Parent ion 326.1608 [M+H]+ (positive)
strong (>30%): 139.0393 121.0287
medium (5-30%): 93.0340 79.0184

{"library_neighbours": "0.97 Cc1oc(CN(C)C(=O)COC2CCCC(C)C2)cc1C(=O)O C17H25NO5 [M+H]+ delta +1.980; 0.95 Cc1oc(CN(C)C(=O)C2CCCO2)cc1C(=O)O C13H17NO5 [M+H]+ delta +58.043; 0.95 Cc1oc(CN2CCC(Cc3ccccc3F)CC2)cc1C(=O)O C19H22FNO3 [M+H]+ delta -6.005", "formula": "C16H23NO6", "fragments": "139.0393 C7H7O3+; 121.0287 C7H5O2+; 93.0340 C6H5O+", "groups": "carboxylic acid; amide; furan", "smiles": "Cc1oc(CN(C)C(=O)CCOCC2CCCO2)cc1C(=O)O", "instrument": "Bruker timsTOF Pro 2", "collision_energy": "60 eV", "ccs": "178.0"}
